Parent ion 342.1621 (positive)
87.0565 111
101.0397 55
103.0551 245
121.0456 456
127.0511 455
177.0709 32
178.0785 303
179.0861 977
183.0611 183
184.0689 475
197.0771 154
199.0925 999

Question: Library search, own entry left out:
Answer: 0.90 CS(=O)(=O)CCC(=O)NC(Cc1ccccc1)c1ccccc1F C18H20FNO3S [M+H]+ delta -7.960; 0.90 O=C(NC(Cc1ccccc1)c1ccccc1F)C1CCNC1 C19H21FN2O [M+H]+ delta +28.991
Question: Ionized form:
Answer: [M+H]+
Question: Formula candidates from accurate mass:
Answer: C19H20FN3O2 (+2.5 ppm), C11H21F6N3O2 (+3.0 ppm), C19H23N3OS (-4.0 ppm), C15H26ClF2NO3 (-6.2 ppm); 45 CHNOPSFCl formulas within 10 ppm
Question: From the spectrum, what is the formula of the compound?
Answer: C19H20FN3O2
Question: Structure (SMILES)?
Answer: c1cccc(CC(NCC(=O)N2CCNC2=O)c2ccccc2F)c1
Question: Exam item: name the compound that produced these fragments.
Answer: 1-(2-{[1-(2-fluorophenyl)-2-phenylethyl]amino}acetyl)imidazolidin-2-one
Question: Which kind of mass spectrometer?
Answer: Bruker timsTOF Pro 2
Question: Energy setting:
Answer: 40 eV
Question: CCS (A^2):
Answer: 179.4
